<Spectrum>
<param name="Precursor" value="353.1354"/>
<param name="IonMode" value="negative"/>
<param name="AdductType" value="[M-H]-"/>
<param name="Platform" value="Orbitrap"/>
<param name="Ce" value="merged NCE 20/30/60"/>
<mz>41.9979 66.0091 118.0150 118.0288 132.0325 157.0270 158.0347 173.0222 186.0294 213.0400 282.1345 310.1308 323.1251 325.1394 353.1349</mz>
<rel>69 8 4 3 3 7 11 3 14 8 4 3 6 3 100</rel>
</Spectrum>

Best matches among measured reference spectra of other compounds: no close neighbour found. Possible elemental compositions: C17H26N2O2S2 (-2.5 ppm), C11H22F4N2O6 (+3.6 ppm), C17H18N6O3 (-3.8 ppm), C14H28Cl2N4S (+4.2 ppm); 38 CHNOPSFCl formulas within 5 ppm. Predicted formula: C17H18N6O3. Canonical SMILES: CC1CCCN(c2nc3nonc3nc2Nc2ccc3c(c2)OCO3)C1. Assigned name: N-(1,3-benzodioxol-5-yl)-6-(3-methylpiperidin-1-yl)[1,2,5]oxadiazolo[3,4-b]pyrazin-5-amine.
